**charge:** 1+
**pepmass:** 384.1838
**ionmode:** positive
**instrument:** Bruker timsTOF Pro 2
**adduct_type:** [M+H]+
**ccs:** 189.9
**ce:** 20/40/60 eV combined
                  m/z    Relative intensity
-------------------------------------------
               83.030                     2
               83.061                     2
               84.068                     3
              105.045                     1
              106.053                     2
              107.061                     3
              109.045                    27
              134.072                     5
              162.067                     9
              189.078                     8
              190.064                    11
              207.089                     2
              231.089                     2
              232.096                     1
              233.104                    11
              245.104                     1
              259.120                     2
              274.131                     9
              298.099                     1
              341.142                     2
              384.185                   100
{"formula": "C20H22FN5O2", "name": "4-{4-[(3-fluorophenyl)methyl]piperazine-1-carbonyl}-1,6-dimethyl-1H,2H,3H-pyrazolo[3,4-b]pyridin-3-one", "smiles": "Cc1cc(C(=O)N2CCN(Cc3cccc(F)c3)CC2)c2c(=O)[nH]n(C)c2n1"}
